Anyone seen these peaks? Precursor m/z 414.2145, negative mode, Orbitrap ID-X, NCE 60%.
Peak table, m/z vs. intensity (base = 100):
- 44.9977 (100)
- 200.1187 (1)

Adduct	[M+HCOO]-
Neutral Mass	369.2165
Candidate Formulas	C20H27N5O2 (-0.5 ppm), C15H30F3N5S (-3.0 ppm), C15H27F4N5O (+3.0 ppm), C17H28FN5O3 (-3.6 ppm); 17 CHNOPSFCl formulas within 5 ppm
Formula	C20H27N5O2
Smiles	CC(=O)NC1CCCN(C(=O)c2cc(C3CC3)nc3c2cnn3C(C)C)C1
